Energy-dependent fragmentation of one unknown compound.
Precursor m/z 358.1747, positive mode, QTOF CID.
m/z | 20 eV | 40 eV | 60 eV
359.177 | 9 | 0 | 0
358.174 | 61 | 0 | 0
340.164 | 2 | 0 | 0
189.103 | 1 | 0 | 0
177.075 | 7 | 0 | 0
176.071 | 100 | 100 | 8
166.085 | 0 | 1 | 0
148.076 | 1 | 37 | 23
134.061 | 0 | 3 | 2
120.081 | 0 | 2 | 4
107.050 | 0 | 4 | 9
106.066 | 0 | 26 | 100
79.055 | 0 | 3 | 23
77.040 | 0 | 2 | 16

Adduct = [M+H]+
Fragments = 176.071 C10H10NO2+
Formula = C17H22F3N3O2
Smiles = CC(=O)Nc1ccc(C)c(C(=O)NCC2CCN(CC(F)(F)F)C2)c1
Name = 5-acetamido-2-methyl-N-{[1-(2,2,2-trifluoroethyl)pyrrolidin-3-yl]methyl}benzamide
